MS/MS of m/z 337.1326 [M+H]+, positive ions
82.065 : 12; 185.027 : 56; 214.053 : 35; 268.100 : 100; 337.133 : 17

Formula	C15H20N4O3S
Fragments	268.100 C13H18NO3S+, 214.053 C9H12NO3S+, 185.027 C8H9O3S+, 82.065 C5H8N+
Smiles	CCOc1ccc(S(=O)(=O)N2CCC(n3ccnn3)CC2)cc1
Instrument	Orbitrap ID-X
Collision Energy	20% (normalized)
